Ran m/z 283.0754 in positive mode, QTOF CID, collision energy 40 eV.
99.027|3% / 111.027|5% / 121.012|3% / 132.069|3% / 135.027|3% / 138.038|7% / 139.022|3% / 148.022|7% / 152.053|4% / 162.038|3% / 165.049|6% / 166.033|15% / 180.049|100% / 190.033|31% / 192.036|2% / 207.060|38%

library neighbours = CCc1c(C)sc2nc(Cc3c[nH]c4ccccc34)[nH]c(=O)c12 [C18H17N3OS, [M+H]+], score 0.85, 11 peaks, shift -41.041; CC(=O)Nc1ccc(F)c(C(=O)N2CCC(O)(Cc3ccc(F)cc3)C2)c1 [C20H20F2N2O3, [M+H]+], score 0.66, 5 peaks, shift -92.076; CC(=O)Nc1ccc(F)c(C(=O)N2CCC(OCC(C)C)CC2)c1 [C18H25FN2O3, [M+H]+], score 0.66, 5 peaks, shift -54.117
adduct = [M+H]+
formula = C12H14N2O4S
precursor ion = C12H15N2O4S+
fragments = 207.060 C10H11N2OS+, 190.033 C10H8NOS+, 165.049 C8H9N2S+
groups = carboxylic acid; thiophene; pyrimidine
smiles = CCc1c(C)sc2[nH]c(COCC(=O)O)nc(=O)c12
